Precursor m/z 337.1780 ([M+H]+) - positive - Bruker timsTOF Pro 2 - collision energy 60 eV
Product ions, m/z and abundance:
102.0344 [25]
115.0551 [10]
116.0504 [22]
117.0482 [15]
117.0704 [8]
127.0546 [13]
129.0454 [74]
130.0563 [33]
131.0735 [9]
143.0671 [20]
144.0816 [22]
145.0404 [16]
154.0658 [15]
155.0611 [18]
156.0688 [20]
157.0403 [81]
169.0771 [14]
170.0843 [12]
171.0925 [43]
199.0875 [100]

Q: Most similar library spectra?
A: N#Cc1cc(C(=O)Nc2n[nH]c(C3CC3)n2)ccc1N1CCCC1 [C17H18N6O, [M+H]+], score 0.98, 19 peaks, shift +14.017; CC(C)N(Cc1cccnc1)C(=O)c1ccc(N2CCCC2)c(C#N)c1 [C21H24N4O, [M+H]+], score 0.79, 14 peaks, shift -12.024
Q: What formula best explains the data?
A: C18H20N6O
Q: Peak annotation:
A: 199.0875 C12H11N2O+, 171.0925 C11H11N2+, 157.0403 C9H5N2O+, 156.0688 C10H8N2+, 155.0611 C10H7N2+, 144.0816 C10H10N+, 129.0454 C8H5N2+, 102.0344 C7H4N+
Q: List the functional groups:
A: amide, aniline nitrogen, nitrile, benzene ring, pyrrolidine
Q: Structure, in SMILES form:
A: Cn1c(NC(=O)c2ccc(N3CCCC3)c(C#N)c2)nnc1C1CC1
